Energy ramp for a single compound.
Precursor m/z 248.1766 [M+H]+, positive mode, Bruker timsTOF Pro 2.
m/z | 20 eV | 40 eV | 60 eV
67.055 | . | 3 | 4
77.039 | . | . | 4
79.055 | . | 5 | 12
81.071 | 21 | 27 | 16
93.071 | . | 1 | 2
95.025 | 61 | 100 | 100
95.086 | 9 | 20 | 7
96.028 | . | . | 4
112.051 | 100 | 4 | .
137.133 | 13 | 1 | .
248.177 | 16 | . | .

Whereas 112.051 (C4H6N3O+) is the most intense fragment under gentle conditions, 95.025 (C4H3N2O+) prevails under harsh ones.
State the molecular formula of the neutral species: C14H21N3O
Annotated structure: C1CCC2(CCCCC2NC(=O)c2cc[nH]n2)C1
